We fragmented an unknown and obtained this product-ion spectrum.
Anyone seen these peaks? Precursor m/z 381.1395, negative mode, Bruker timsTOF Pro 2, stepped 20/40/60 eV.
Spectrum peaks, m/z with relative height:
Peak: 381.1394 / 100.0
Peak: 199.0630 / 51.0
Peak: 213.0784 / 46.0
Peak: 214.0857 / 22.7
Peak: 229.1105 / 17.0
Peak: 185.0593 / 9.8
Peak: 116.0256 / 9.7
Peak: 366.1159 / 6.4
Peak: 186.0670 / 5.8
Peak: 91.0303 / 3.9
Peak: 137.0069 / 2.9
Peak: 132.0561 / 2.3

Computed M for [M-H]-: 381.1395 + 1.0073 = 382.1468
formula_candidates=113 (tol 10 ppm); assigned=C20H22N4O2S; error=+1.1 ppm; rdbe=12
Peak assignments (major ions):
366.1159 C19H18N4O2S-, loss of a methyl radical (CH3)
229.1105 C12H13N4O-, loss of C8H8OS
213.0784 C11H9N4O-, loss of C9H12OS
199.0630 C10H7N4O-, loss of C10H14OS
186.0670 C10H8N3O-, loss of C10H13NOS
91.0303 C5H3N2-, loss of C15H18N2O2S
These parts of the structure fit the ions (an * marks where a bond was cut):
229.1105 *CN(C)c1ccc(-c2nc(C)cc(=O)[nH]2)cn1
213.0784 *N(C)c1ccc(-c2nc(C)cc(=O)[nH]2)cn1
186.0670 *c1ccc(-c2nc(C)cc(=O)[nH]2)cn1
Solution: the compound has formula C20H22N4O2S and SMILES COc1cc(CN(C)c2ccc(-c3nc(C)cc(=O)[nH]3)cn2)ccc1SC.
Isomeric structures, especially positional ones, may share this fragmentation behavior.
